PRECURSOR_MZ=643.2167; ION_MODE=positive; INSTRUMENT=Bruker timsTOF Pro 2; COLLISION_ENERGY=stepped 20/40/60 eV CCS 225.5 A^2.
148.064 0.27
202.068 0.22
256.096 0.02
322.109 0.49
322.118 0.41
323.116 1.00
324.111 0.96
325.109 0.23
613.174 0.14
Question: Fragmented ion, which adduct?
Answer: [2M+H]+
Question: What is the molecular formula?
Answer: C16H17ClFN3O
Question: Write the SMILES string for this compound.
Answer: Cc1cc(CC(=O)NCC2(c3ccc(F)cc3Cl)CC2)n[nH]1
Question: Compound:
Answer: N-{[1-(2-chloro-4-fluorophenyl)cyclopropyl]methyl}-2-(5-methyl-1H-pyrazol-3-yl)acetamide
